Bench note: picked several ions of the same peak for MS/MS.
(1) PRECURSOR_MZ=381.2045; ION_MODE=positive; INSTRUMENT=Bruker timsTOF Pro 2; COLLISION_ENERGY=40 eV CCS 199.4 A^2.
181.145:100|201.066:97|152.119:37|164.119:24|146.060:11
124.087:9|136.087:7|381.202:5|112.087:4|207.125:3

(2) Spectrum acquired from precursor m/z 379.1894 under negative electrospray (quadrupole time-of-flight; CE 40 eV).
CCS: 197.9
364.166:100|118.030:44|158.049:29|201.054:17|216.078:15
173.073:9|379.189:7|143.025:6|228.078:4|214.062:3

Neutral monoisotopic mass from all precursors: 380.1972 from 381.2045 as [M+H]+, 380.1967 from 379.1894 as [M-H]-.
formula: C20H24N6O2
fragments: from the [M-H]- precursor, 364.166 C19H20N6O2-; 228.078 C12H10N3O2-; 216.078 C11H10N3O2-; 173.073 C10H9N2O-
smiles: CCn1cnnc1C1CCCN(C(=O)c2cc(-c3ccc(OC)cc3)n[nH]2)C1
